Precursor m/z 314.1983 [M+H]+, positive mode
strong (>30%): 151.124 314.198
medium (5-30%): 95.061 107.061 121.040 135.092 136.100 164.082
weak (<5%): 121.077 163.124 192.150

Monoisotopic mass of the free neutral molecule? 313.1903. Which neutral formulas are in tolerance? C17H23N5O (+2.4 ppm), C16H28ClN3O (-3.4 ppm), C17H31NS2 (+3.9 ppm), C14H29F2NO2S (+7.4 ppm); 16 CHNOPSFCl formulas within 10 ppm. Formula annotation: C17H23N5O. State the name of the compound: 2-[1-methyl-2-(propan-2-yl)-1H,4H,5H,6H,7H-imidazo[4,5-c]pyridin-5-yl]-N-(pyridin-3-yl)acetamide. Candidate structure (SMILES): CC(C)c1nc2c(n1C)CCN(CC(=O)Nc1cccnc1)C2. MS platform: Bruker timsTOF Pro 2. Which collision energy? stepped 20/40/60 eV. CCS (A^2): 176.9.
